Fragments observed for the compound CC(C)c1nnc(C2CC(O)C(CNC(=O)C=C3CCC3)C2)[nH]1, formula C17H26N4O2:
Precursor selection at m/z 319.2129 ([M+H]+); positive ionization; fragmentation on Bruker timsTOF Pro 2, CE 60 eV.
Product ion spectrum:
- > 30 %: 95.050 [C6H7O+], 162.103 [C9H12N3+], 174.103 [C10H12N3+], 175.111, 190.135 [C11H16N3+]
- 5–30 %: 77.040 [C6H5+], 94.066 [C6H8N+], 112.088 [C5H10N3+], 125.096, 146.072 [C8H8N3+], 147.079, 148.088 [C8H10N3+], 160.087 [C9H10N3+], 178.135 [C10H16N3+]
